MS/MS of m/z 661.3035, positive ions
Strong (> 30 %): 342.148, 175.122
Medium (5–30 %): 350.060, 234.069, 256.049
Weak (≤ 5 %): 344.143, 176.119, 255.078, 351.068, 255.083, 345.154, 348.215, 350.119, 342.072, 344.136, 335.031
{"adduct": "[2M+Na]+", "formula": "C13H25N3O4S", "groups": "amide; sulfonamide; morpholine", "smiles": "O=C(CC1CCCC1)NCCNS(=O)(=O)N1CCOCC1", "name": "2-cyclopentyl-N-{2-[(morpholine-4-sulfonyl)amino]ethyl}acetamide", "instrument": "Bruker timsTOF Pro 2", "collision_energy": "60 eV", "ccs": "252.6"}
